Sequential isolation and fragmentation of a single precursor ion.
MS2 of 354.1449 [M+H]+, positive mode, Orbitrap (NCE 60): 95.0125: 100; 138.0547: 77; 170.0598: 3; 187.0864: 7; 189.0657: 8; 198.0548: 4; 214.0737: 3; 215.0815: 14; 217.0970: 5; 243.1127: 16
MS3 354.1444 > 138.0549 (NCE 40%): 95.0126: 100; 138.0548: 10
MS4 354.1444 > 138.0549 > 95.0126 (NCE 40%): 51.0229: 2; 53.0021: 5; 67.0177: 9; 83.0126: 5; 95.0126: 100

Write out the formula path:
C19H20N3O4+ -(C12H12N2O2)-> C7H8NO2+ -(C2H5N)-> C5H3O2+
{"formula": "C19H19N3O4", "smiles": "CCOc1ccc(-c2ccc(=O)n(CCNC(=O)c3ccco3)n2)cc1"}
